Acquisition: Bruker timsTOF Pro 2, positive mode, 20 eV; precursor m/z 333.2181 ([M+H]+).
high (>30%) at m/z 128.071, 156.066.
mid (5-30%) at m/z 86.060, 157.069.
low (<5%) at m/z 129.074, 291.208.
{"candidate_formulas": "C19H28N2O3 (+2.5 ppm), C17H30F2N2S (+3.2 ppm), C9H26F2N8O3 (+3.7 ppm); 19 CHNOPSFCl formulas within 10 ppm", "formula": "C19H28N2O3", "fragments": "156.066 C7H10NO3+; 128.071 C6H10NO2+; 86.060 C4H8NO+", "smiles": "CCc1ccc(C(C)(C)CNC(=O)C2COCCN2C(C)=O)cc1"}
